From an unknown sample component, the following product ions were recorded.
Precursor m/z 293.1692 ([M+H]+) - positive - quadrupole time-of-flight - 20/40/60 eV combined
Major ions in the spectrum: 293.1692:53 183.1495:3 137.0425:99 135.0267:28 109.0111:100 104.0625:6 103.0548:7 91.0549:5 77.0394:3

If [M+H]+ is correct, the neutral compound is 293.1692 - 1.0073 = 292.1619 Da.
My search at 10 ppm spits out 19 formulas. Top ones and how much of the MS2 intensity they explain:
C16H24N2OS +3.4 ppm, 99%
C9H21FN8S +8.7 ppm, 84%
C13H20N6O2 -9.8 ppm, 8%
C16H24N2OS accounts for the largest share of fragment intensity and is selected (+3.4 ppm, RDBE 6).
Product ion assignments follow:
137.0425 C8H9S+, loss of C8H16N2O
135.0267 C8H7S+, loss of C8H18N2O
109.0111 C6H5S+, loss of C10H20N2O
104.0625 C8H8+, loss of C8H17N2OS
91.0549 C7H7+, loss of C9H18N2OS
Identity: 3-{1-[2-(phenylsulfanyl)ethyl]piperidin-3-yl}propanamide, C16H24N2OS, structure NC(=O)CCC1CCCN(CCSc2ccccc2)C1.
